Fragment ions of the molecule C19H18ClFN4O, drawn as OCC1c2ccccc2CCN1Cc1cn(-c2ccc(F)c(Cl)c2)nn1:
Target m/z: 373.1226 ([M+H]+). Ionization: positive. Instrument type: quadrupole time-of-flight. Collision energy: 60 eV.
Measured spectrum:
91.055 : 0.273 / 99.024 : 0.253 / 117.070 : 0.572 [C9H9+] / 119.086 : 0.546 / 120.037 : 0.253 / 126.034 : 0.732 / 128.063 : 0.461 / 129.070 : 0.675 / 146.041 : 0.593 / 146.097 : 0.220 / 147.048 : 1.000 / 182.018 : 0.489
